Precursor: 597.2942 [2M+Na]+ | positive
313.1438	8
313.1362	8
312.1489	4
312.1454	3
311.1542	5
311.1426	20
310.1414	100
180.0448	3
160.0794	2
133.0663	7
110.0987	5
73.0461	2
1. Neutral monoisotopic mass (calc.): 287.1521
2. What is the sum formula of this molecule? C17H21NO3
3. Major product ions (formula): 310.1414 C17H21NNaO3+, 133.0663 C9H9O+
4. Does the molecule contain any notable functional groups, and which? ester, lactam, benzene ring
5. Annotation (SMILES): Cc1cc(C)cc(C(=O)OCC2CC(=O)N(C3CC3)C2)c1
6. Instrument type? Bruker timsTOF Pro 2
7. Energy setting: 60 eV
8. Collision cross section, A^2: 243.1
